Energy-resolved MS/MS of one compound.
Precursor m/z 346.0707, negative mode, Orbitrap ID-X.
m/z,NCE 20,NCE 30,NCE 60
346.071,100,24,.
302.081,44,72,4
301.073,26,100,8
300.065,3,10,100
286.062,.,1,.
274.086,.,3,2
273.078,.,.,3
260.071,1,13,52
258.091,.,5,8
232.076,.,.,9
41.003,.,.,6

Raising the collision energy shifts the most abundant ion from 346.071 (C20H12NO5-) to 300.065 (C19H10NO3-).
adduct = [M-H]-
fragments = 302.081 C19H12NO3-, 301.073 C19H11NO3-, 300.065 C19H10NO3-
formula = C20H13NO5
class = Benzopyrans / 1-benzopyrans
smiles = O1C(=O)c2ccc(N)cc2C12c1ccc(O)cc1Oc1cc(O)ccc12
name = 6-Aminofluorescein
